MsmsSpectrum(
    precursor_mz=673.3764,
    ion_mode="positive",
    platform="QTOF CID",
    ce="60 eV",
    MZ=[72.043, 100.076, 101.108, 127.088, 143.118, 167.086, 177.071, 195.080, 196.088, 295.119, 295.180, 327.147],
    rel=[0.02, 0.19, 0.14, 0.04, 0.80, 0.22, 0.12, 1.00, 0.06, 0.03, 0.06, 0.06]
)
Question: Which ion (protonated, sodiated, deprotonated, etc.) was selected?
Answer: [2M+H]+
Question: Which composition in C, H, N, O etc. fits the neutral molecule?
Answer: C21H24N2O2
Question: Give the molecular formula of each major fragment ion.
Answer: 195.080 C14H11O+, 167.086 C13H11+, 143.118 C7H15N2O+, 101.108 C5H13N2+, 100.076 C5H10NO+
Question: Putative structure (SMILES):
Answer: CC(=O)N1CCCN(C(=O)C2CC2c2ccc3ccccc3c2)CC1
